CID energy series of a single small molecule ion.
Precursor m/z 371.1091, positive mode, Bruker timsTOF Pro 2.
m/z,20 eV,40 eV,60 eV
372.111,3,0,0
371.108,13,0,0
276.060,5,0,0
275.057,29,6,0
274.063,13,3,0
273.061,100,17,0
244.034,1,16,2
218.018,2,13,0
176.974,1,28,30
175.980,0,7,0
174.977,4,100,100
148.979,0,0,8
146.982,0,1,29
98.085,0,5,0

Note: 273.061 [C12H12ClF2N2O+] is the top peak at low CE, replaced by 174.977 [C7H2ClF2O+] once the energy is high.
1. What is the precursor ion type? [M+H]+
2. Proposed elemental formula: C16H17ClF2N4O2
3. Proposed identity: 1-(2-chloro-4,5-difluorobenzoyl)-4-[(5-ethyl-1,2,4-oxadiazol-3-yl)methyl]piperazine
4. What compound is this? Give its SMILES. CCc1nc(CN2CCN(C(=O)c3cc(F)c(F)cc3Cl)CC2)no1
